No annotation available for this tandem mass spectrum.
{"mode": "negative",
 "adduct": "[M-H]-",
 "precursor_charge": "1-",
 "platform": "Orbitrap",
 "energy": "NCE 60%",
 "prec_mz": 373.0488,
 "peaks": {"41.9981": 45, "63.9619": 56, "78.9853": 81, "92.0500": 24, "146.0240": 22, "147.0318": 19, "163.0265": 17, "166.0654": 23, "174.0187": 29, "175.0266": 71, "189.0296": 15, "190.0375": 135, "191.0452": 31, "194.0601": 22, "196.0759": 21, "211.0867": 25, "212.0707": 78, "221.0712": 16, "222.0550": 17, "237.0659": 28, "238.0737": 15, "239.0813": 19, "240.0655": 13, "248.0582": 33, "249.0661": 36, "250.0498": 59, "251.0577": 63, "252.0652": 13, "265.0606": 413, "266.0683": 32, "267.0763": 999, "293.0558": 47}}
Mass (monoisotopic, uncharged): 374.0573
Molecular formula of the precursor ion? C17H13N2O6S-
Main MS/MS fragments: 267.0763 C15H11N2O3-; 265.0606 C15H9N2O3-; 250.0498 C15H8NO3-; 78.9853 CH3O2S-; 63.9619 O2S-
What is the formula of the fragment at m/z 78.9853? CH3O2S-
Determine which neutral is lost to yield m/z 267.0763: C2H2O3S
Key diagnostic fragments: 41.9981 = cyanate
Best-fit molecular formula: C17H14N2O6S
Q: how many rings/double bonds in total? 12
Into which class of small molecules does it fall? Benzopyrans / 1-benzopyrans
Identify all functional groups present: aniline nitrogen; sulfonamide; benzene ring
Identify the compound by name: Iguratimod
Candidate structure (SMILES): CS(=O)(=O)Nc1cc2occ(NC=O)c(=O)c2cc1Oc1ccccc1
